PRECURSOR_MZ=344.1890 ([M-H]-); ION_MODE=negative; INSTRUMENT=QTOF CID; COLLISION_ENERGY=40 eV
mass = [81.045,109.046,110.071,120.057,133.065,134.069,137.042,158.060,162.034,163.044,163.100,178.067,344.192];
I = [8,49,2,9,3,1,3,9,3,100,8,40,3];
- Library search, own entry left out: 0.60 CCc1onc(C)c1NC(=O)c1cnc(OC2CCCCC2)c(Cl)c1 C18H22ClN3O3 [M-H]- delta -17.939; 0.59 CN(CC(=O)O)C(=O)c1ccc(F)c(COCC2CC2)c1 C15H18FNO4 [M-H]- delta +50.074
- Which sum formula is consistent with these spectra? C18H24FN5O
- Key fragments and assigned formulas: 158.060 C10H8NO-; 120.057 C6H6N3-; 109.046 C7H6F-; 81.045 C4H5N2-
- What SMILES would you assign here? Cc1ccc(C(C)NC(=O)N2CCC(c3nncn3C)CC2)cc1F
